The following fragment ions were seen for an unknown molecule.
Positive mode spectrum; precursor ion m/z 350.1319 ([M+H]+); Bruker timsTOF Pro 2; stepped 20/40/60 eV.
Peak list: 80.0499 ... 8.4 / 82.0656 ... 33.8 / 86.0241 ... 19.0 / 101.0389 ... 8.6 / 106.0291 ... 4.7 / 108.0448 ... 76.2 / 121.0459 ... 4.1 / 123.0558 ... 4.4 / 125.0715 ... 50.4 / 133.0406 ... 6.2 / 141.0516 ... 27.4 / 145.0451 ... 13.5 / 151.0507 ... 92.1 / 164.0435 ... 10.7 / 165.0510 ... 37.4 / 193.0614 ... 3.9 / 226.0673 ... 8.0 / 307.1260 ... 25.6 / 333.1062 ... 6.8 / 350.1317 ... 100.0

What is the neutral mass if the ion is [M+H]+? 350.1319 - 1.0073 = 349.1246 Da.
Of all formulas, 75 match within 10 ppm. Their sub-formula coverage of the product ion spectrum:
C12H15N9O4 -0.2 ppm, 100%
C17H17F2N3O3 +2.4 ppm, 100%
C11H18F2N7O2P +5.3 ppm, 100%
Although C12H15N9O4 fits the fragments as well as C17H17F2N3O3 does, the formula is C17H17F2N3O3 (+2.4 ppm, RDBE 10).
Can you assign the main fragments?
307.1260 C16H17F2N2O2+, loss of isocyanic acid (CHNO)
165.0510 C10H7F2+, loss of C7H11N3O3
151.0507 C7H7N2O2+, loss of C10H11F2NO
141.0516 C8H7F2+, loss of C9H11N3O3
125.0715 C6H9N2O+, loss of C11H9F2NO2
108.0448 C6H6NO+, loss of C11H12F2N2O2
82.0656 C5H8N+, loss of C12H10F2N2O3
Name: 5-[2-(3,4-difluorophenyl)-4-hydroxypyrrolidine-1-carbonyl]-1-methyl-1H-pyrrole-3-carboxamide; Formula: C17H17F2N3O3; SMILES: Cn1cc(C(N)=O)cc1C(=O)N1CC(O)CC1c1ccc(F)c(F)c1
